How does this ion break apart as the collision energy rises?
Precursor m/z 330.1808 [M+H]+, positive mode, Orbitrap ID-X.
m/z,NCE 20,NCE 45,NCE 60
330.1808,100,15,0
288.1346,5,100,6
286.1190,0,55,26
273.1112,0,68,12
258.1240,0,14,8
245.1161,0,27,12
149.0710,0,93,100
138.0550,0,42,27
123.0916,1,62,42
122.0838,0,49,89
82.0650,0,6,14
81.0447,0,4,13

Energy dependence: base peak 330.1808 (C18H24N3O3+) at low CE -> 149.0710 (C8H9N2O+) at high CE.
1. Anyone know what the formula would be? C18H23N3O3
2. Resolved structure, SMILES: COc1ccc(NC(=O)c2cnc3n2CCCC3)cc1OC(C)C
